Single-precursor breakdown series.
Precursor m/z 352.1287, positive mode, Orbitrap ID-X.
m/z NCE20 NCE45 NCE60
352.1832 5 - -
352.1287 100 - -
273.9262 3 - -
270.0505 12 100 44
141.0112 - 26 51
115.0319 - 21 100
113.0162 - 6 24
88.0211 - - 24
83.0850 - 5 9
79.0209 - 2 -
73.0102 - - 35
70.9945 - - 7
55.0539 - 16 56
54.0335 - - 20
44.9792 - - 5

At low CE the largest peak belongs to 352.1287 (C17H20F2N3OS+); by high CE, 115.0319 (C4H7N2S+) is largest.
Adduct: [M+H]+
Formula: C17H19F2N3OS
Smiles: Cc1nc(NC2CCCCC2)sc1C(=O)Nc1ccc(F)cc1F
Name: 2-(cyclohexylamino)-N-(2,4-difluorophenyl)-4-methyl-1,3-thiazole-5-carboxamide
